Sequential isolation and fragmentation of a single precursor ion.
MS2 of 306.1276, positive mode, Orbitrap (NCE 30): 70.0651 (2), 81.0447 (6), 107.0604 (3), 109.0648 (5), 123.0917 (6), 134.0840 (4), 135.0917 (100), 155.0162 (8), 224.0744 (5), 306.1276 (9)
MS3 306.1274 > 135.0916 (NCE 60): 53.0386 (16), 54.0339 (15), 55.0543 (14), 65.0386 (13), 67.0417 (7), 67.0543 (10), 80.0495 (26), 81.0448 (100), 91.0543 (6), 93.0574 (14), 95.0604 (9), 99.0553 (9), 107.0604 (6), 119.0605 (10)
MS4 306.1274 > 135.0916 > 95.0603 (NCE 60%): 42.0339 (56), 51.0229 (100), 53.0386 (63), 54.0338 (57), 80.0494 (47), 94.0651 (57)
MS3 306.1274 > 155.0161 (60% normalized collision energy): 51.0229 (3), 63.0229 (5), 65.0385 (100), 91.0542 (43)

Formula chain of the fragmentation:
C15H20N3O2S+ -(C7H9NO2S)-> C8H11N2+ -(C3H4)-> C5H7N2+
C15H20N3O2S+ -(C8H13N3)-> C7H7O2S+
ADDUCT	[M+H]+
FORMULA	C15H19N3O2S
SMILES	Cc1cccc(S(=O)(=O)N2CCCCC2c2ccn[nH]2)c1
